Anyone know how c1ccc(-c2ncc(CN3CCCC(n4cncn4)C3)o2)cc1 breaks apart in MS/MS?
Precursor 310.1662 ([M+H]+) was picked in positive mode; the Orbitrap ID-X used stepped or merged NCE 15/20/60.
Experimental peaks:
ABUNDANT (over 30%): 104.0492 130.0650 [C9H8N+] 158.0600 [C10H8NO+]
LESS ABUNDANT (5 to 30%): 241.1338 [C15H17N2O+]
LOW ABUNDANCE (up to 5%): 310.1666 [C17H20N5O+]
